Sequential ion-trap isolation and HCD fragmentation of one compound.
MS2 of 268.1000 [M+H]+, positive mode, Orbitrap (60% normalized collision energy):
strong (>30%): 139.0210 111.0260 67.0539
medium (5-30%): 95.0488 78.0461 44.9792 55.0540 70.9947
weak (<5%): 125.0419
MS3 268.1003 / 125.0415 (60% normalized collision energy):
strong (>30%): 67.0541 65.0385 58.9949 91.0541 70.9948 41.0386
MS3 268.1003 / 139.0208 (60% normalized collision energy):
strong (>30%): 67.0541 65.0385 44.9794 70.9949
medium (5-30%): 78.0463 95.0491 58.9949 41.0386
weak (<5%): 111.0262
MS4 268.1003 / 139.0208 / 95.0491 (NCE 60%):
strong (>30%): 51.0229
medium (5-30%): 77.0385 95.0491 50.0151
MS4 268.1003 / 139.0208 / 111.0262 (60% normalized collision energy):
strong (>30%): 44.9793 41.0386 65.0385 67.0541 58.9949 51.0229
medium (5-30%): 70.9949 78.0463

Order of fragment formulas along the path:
C13H18NO3S+, minus C6H11NO2 gives C7H7OS+, minus CS gives C6H7O+
C13H18NO3S+, minus C6H11NO2 gives C7H7OS+, minus CO gives C6H7S+
Which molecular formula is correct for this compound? C13H17NO3S. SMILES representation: Cc1cc(C(=O)N(CC(=O)O)CC2CC2)c(C)s1. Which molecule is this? 2-[N-(cyclopropylmethyl)-1-(2,5-dimethylthiophen-3-yl)formamido]acetic acid.
